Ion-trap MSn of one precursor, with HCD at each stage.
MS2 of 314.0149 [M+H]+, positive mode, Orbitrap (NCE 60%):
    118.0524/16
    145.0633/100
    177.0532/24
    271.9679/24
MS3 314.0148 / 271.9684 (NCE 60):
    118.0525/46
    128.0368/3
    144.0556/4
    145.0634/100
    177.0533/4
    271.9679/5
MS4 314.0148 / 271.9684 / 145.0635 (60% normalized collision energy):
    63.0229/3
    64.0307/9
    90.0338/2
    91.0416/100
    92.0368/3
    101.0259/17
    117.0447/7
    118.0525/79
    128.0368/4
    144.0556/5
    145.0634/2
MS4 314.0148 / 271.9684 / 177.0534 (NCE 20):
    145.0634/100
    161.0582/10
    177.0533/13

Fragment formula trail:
C11H13IN3+, minus C3H6 gives C8H7IN3+, minus I gives C8H7N3+
Formula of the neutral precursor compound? C11H12IN3. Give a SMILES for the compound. CC(C)Nc1ncnc2ccc(I)cc12. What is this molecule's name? 6-iodo-N-(propan-2-yl)quinazolin-4-amine.
